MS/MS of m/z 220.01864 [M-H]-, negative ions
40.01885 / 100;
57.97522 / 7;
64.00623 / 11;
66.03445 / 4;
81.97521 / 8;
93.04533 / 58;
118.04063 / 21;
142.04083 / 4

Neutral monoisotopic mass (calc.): 221.0259. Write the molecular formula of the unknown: C9H7N3O2S. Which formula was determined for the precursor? C9H6N3O2S-. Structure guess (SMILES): OC(=O)c1csc(Nc2ccccn2)n1. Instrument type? Orbitrap ID-X. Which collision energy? NCE 60.
